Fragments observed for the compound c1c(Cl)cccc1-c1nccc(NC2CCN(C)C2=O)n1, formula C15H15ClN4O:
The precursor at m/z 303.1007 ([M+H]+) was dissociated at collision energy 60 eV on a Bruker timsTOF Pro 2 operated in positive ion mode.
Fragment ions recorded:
STRONG (30-100%) | 138.0111, 189.0221 [C10H6ClN2+]
MEDIUM (5-30%) | 232.0643 [C12H11ClN3+], 111.0001 [C6H4Cl+], 95.0606 [C5H7N2+], 205.0534, 98.0607 [C5H8NO+], 69.0460 [C3H5N2+], 162.0115, 102.0340
WEAK (0-5%) | 70.0663 [C4H8N+], 75.0237 [C6H3+], 68.0510 [C4H6N+], 164.0271
CCS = 173.8
